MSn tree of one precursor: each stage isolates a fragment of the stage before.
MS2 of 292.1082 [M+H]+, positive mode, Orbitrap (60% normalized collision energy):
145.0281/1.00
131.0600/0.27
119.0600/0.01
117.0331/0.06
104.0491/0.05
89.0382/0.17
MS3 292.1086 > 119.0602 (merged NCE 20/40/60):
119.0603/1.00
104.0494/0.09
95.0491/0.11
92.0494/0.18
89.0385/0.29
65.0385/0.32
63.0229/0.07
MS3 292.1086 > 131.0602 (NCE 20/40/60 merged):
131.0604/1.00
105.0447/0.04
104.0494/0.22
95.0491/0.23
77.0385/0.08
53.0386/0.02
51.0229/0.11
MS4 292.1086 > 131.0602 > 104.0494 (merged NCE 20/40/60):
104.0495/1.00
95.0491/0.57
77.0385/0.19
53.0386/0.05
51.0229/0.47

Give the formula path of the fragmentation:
C17H14N3O2+ -(C10H7NO2)-> C7H7N2+
C17H14N3O2+ -(C9H7NO2)-> C8H7N2+ -(CHN)-> C7H6N+
FORMULA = C17H13N3O2
SMILES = O=C(NCc1nc2ccccc2[nH]1)c1coc2ccccc12
